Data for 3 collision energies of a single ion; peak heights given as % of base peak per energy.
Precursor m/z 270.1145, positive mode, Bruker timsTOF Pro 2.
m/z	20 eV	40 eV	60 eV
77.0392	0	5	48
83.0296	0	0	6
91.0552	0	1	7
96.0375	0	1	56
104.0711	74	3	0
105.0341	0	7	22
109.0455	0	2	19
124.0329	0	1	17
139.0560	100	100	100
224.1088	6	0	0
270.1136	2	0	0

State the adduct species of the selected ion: [M+H]+
Annotated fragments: 139.0560 C8H8FO+; 124.0329 C7H5FO+; 109.0455 C7H6F+; 104.0711 C4H10NO2+; 96.0375 C6H5F+
Empirical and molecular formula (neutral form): C13H16FNO4
Give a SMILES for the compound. COc1ccc(CC(=O)NC(C)(C)C(=O)O)cc1F
